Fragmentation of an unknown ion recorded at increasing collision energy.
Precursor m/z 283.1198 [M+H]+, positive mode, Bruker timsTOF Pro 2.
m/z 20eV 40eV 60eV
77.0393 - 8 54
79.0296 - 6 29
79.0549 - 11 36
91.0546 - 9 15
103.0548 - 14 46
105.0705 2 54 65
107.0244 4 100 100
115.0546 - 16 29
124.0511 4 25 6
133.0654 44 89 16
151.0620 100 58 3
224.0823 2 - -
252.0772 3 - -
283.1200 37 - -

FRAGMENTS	151.0620 C6H7N4O+, 133.0654 C9H9O+, 115.0546 C9H7+, 105.0705 C8H9+, 103.0548 C8H7+, 91.0546 C7H7+, 79.0549 C6H7+, 77.0393 C6H5+
FORMULA	C15H14N4O2
NAME	(1S,2R)-1-({3-methyl-[1,2]oxazolo[5,4-d]pyrimidin-4-yl}amino)-2,3-dihydro-1H-inden-2-ol
SMILES	Cc1noc2ncnc(NC3c4ccccc4CC3O)c12
